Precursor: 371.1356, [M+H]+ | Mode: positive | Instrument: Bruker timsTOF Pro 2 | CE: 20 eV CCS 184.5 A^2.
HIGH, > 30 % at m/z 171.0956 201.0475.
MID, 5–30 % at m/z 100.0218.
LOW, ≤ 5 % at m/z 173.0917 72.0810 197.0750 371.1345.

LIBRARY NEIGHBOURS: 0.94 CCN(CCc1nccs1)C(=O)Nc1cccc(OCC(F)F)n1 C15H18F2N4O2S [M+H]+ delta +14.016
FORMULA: C16H20F2N4O2S
FRAGMENTS: 201.0475 C8H7F2N2O2+; 171.0956 C8H15N2S+; 100.0218 C4H6NS+; 72.0810 C4H10N+
SMILES: CC(C)N(CCc1nccs1)C(=O)Nc1cccc(OCC(F)F)n1
